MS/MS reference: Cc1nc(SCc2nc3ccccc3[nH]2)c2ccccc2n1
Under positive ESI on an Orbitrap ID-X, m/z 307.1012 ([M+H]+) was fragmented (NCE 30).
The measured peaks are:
Mass = 131.060, 177.048, 273.114, 274.121, 307.101
Abundance = 100, 12, 3, 8, 5
assignment = C8H7N2+, C9H9N2S+, -, -, C17H15N4S+
